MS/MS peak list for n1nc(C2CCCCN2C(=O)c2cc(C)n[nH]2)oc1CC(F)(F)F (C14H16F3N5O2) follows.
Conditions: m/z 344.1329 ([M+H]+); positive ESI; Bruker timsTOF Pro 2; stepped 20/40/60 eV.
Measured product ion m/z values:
m/z          rel. int.    Annotation
======================================
84.0820      26           C5H10N+
109.0408     81
192.1142     100
344.1340     5            C14H17F3N5O2+
CCS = 176.0
